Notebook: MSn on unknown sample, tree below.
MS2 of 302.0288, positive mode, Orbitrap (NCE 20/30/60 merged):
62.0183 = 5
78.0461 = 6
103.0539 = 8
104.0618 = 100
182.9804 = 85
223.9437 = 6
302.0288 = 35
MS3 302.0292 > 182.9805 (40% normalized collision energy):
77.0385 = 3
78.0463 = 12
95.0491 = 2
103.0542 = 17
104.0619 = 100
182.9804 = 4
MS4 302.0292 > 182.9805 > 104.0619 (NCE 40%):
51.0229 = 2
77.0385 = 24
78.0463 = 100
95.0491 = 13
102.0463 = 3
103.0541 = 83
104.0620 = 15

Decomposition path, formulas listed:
C14H13BrN3+ -(C6H5N3)-> C8H8Br+ -(Br)-> C8H8+
ADDUCT: [M+H]+
FORMULA: C14H12BrN3
SMILES: N#Cc1cccnc1NCCc1ccc(Br)cc1
